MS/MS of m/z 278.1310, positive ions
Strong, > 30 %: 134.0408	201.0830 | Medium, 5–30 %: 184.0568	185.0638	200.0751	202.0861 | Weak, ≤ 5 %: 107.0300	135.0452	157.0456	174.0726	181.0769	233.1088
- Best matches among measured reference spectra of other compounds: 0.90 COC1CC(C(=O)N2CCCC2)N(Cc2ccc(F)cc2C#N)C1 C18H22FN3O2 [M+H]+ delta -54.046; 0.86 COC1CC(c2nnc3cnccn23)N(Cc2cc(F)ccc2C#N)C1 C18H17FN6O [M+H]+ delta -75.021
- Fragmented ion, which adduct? [M+H]+
- Possible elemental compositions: C9H19F4N3S (+0.5 ppm), C14H16FN3O2 (+3.9 ppm), C14H19N3OS (-4.2 ppm), C17H15N3O (+8.0 ppm); 18 CHNOPSFCl formulas within 10 ppm
- Predicted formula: C14H16FN3O2
- What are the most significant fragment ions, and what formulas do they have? 201.0830 C12H10FN2+, 200.0751 C12H9FN2+, 185.0638 C12H8FN+, 184.0568 C12H7FN+, 134.0408 C8H5FN+
- Which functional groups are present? amide, methoxy, tertiary amine, nitrile, benzene ring, pyrrolidine, aryl fluoride
- Output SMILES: COC1CC(C(N)=O)N(Cc2cc(F)ccc2C#N)C1
- MS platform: Bruker timsTOF Pro 2
- CE: 40 eV
- CCS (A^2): 160.3
